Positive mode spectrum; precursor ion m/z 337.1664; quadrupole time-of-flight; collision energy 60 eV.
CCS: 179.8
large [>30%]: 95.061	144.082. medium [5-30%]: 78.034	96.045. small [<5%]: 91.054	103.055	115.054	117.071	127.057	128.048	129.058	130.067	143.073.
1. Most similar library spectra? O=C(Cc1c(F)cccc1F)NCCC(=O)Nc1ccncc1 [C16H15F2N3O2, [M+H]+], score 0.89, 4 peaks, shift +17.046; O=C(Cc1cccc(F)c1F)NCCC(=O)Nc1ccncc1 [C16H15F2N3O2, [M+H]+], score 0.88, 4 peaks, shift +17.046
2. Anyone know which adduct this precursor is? [M+H]+
3. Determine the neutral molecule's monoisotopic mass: 336.1586
4. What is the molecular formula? C19H20N4O2
5. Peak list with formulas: 144.082 C10H10N+; 143.073 C10H9N+; 96.045 C5H6NO+; 95.061 C5H7N2+; 78.034 C5H4N+
6. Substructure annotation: amide, benzene ring, pyridine, indole
7. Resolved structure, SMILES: Cc1cn(CC(=O)NCCC(=O)Nc2ccncc2)c2ccccc12
